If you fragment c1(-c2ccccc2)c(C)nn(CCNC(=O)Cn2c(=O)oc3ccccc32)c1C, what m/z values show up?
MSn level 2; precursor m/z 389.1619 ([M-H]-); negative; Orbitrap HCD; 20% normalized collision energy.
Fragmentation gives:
+++ >30%: 148.0400; 389.1620; 61.9879 | ++ 5-30%: 120.0452 | + <5%: 171.0925
